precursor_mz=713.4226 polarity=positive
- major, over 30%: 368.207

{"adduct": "[2M+Na]+", "neutral_mass": "345.2165", "formula": "C18H27N5O2", "instrument": "Bruker timsTOF Pro 2", "collision_energy": "60 eV", "ccs": "263.2"}
